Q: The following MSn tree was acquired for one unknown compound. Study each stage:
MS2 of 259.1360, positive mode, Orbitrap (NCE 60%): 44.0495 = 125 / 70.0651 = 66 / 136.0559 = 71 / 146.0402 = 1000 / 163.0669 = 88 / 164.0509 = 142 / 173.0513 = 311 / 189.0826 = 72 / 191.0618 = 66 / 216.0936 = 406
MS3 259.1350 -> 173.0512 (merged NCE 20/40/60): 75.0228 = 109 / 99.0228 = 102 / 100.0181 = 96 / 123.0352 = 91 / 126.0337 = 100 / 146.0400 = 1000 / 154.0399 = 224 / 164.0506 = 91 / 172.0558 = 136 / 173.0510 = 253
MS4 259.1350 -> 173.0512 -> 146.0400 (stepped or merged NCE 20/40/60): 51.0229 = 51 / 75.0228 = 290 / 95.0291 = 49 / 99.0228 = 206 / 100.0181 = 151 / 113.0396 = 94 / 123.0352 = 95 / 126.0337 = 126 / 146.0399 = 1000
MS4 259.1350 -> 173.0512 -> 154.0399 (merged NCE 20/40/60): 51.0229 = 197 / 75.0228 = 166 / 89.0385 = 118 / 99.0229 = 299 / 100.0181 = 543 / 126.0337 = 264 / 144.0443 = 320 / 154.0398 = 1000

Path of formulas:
C14H16FN4+ -(C4H10N2)-> C10H6FN2+ -(CHN)-> C9H5FN+
Which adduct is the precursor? [M+H]+. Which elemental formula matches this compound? C14H15FN4. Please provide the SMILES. Fc1ccc(-c2cncc(N3CCNCC3)n2)cc1.
